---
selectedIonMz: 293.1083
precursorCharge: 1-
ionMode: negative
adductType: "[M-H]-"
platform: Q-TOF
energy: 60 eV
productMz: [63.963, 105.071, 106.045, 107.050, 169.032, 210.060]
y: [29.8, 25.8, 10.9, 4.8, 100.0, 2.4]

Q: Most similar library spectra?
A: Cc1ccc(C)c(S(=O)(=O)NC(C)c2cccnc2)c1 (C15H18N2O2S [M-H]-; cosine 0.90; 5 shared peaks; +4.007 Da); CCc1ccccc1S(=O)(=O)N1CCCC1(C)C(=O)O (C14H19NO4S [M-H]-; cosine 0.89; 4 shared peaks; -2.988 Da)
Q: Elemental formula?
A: C13H18N4O2S
Q: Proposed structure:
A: CCc1ccc(S(=O)(=O)NC(C)c2nncn2C)cc1
